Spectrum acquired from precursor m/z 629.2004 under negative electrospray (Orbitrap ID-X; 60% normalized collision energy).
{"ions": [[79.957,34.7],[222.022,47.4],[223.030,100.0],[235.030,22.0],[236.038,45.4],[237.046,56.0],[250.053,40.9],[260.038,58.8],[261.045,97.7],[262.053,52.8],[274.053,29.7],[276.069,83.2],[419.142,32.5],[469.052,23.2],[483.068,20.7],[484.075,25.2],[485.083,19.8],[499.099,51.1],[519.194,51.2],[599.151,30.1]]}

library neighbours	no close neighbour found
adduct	[M-H]-
candidate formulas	C31H38N2O8S2 (+1.1 ppm), C19H45Cl2N8O5PS2 (+1.2 ppm), C22H36ClF5N4O9 (-2.3 ppm), C20H39Cl2F3N8O5S (-2.6 ppm); 466 CHNOPSFCl formulas within 5 ppm
formula	C31H38N2O8S2
precursor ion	C31H37N2O8S2-
fragments	519.194 C29H31N2O5S-; 499.099 C24H23N2O6S2-; 276.069 C14H14NO3S-; 262.053 C13H12NO3S-; 260.038 C13H10NO3S-
diagnostic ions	79.957 = SO3 radical anion
smiles	CCN1C(=CC=CC2=[N+](CCCCCC(=O)O)c3ccc(S(=O)(=O)O)cc3C2(C)C)C(C)(C)c2cc(S(=O)(=O)[O-])ccc21
